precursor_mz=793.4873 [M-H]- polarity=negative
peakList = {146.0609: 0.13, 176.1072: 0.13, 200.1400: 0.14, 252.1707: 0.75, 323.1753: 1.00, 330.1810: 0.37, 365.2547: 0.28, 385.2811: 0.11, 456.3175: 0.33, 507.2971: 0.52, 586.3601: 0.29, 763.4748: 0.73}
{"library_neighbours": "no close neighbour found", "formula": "C43H66N6O8", "groups": "ester, amide, alcohol, methoxy, tertiary amine, benzene ring", "smiles": "CCN(CC)CCCCC(NC(=O)C(CC(C)C)NC(=O)C(C)NC(=O)C(Cc1ccccc1)NC(=O)c1ccc(C(C)(C)C)cc1)C(=O)NC(CO)C(=O)OC", "instrument": "Orbitrap ID-X", "collision_energy": "NCE 30%"}
